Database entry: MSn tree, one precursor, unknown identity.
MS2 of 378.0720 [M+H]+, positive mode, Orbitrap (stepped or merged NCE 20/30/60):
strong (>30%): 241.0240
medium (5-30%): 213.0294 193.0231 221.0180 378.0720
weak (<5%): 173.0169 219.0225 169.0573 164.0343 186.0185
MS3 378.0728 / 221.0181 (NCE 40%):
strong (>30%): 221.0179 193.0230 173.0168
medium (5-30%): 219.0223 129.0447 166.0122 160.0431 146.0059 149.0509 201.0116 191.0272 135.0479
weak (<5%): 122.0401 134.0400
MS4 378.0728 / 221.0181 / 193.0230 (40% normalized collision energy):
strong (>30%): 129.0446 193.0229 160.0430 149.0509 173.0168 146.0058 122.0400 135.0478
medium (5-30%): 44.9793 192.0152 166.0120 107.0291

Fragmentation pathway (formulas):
C17H14F2N3O3S+, minus C7H8FNO2 gives C10H6FN2OS+, minus CO gives C9H6FN2S+
{"formula": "C17H13F2N3O3S", "smiles": "Cc1cc(C(F)F)nc2sc(C(=O)Nc3ccc4c(c3)OCO4)c(N)c12"}
